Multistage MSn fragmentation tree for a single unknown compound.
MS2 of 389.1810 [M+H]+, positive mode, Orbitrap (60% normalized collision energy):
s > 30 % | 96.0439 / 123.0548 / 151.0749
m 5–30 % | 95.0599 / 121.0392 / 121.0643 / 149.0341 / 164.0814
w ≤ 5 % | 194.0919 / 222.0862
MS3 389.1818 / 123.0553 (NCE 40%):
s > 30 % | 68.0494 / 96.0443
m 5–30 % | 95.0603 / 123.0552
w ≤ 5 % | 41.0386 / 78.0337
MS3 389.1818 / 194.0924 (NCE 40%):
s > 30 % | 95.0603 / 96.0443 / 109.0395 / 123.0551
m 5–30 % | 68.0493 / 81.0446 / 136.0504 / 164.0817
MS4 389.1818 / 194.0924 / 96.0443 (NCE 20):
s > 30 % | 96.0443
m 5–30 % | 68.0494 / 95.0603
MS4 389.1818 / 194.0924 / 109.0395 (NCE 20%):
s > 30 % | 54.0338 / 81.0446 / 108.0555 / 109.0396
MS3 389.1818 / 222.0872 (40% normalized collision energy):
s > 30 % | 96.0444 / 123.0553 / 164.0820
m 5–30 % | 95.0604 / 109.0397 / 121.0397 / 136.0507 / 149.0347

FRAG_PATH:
C19H25N4O5+, minus C13H18N2O4 gives C6H7N2O+
C19H25N4O5+, minus C10H13NO3 gives C9H12N3O2+, minus C4H6N2O gives C5H6NO+
C19H25N4O5+, minus C10H13NO3 gives C9H12N3O2+, minus C4H7NO gives C5H5N2O+
C19H25N4O5+, minus C9H13NO2 gives C10H12N3O3+
- Give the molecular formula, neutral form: C19H24N4O5
- Structure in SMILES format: COc1cc(CNC(=O)COc2ccc(NC(=O)NCC)cn2)cc(OC)c1
- Compound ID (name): N-[(3,5-DIMETHOXYPHENYL)METHYL]-2-({5-[(ETHYLCARBAMOYL)AMINO]PYRIDIN-2-YL}OXY)ACETAMIDE
